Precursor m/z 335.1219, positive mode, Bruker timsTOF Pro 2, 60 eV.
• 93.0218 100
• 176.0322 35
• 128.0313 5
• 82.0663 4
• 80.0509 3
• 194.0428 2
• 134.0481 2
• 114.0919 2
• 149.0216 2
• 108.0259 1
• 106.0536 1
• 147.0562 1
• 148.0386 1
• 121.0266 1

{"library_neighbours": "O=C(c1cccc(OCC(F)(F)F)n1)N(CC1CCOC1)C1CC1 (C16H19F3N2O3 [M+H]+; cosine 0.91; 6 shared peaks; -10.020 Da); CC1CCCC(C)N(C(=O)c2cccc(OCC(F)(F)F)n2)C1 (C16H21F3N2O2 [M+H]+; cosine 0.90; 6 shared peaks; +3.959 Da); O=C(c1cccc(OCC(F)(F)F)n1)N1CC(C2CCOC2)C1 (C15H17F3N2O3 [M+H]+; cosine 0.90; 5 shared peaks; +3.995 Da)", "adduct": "[M+H]+", "neutral_mass": "334.1140", "formula": "C14H17F3N2O4", "fragments": "176.0322 C7H5F3NO+, 82.0663 C5H8N+", "smiles": "COC1CC(CO)N(C(=O)c2cccc(OCC(F)(F)F)n2)C1"}
